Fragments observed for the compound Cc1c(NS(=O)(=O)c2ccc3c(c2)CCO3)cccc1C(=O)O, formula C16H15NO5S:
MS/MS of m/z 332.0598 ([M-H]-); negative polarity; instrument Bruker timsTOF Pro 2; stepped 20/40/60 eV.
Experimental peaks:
over 30%	118.043 [C8H6O-], 119.050 [C8H7O-], 182.004 [C8H6O3S-], 183.012 [C8H7O3S-], 332.060 [C16H14NO5S-]
5 to 30%	134.038 [C8H6O2-], 198.023 [C8H8NO3S-], 288.070 [C15H14NO3S-]
up to 5%	105.058 [C7H7N-], 149.048
Collision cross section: 167.6
